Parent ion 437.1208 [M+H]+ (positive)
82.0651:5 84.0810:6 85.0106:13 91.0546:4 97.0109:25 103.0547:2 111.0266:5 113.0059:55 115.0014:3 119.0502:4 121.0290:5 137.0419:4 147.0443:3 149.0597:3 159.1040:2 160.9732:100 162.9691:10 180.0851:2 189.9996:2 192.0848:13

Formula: C20H24N2O5S2
Precursor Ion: C20H25N2O5S2+
Rdbe: 10
Smiles: Cc1ccc(S(=O)(=O)N2CCCC(C(=O)NCC3COc4ccccc4O3)C2)s1
Instrument: Bruker timsTOF Pro 2
Collision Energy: 60 eV
Ccs: 194.9
